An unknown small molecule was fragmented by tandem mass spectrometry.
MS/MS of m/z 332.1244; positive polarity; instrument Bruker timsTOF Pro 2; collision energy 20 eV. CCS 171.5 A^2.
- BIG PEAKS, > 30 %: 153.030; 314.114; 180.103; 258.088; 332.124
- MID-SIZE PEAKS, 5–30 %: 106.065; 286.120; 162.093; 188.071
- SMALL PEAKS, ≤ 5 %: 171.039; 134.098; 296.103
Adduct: [M+H]+
Precursor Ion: C16H18N3O5+
Formula: C16H17N3O5
Groups: carboxylic acid, amide, benzene ring, pyrimidine
Smiles: CC(Cc1ccc(NC(=O)c2c[nH]c(=O)n(C)c2=O)cc1)C(=O)O
